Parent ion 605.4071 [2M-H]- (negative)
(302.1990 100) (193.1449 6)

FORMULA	C16H25N5O
SMILES	Cc1noc(C)c1CN1CCCCC1c1n[nH]c(C(C)C)n1
INSTRUMENT	Bruker timsTOF Pro 2
COLLISION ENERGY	40 eV
